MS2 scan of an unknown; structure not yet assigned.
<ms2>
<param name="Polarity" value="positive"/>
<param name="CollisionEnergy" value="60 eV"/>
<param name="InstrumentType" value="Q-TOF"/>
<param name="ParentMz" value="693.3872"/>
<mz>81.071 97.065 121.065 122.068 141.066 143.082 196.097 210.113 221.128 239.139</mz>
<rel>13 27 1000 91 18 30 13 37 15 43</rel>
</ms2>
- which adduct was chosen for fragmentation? [2M+H]+
- Which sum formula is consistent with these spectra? C19H26N2O4
- Suggested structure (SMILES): COc1ccc(CN2CC(C(=O)NCCC3CCCO3)CC2=O)cc1
